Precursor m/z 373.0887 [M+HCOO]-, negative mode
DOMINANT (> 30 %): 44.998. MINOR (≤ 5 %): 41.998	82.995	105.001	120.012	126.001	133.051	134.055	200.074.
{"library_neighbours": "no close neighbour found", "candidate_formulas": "C15H13FN6S (-0.4 ppm), C9H12F4N6O3 (-0.6 ppm), C14H20N2O3S2 (-3.2 ppm), C12H20ClF2N2O2P (-4.3 ppm), C10H22ClN4O2PS (+4.7 ppm); 36 CHNOPSFCl formulas within 5 ppm", "formula": "C14H20N2O3S2", "fragments": "120.012 C3H6NO2S-, 82.995 C4H3S-", "groups": "amide, sulfonamide, piperidine, thiophene", "smiles": "O=S(=O)(C1CC1)N1CCC(CNC(=O)c2ccsc2)CC1", "instrument": "Orbitrap ID-X", "collision_energy": "NCE 60%"}
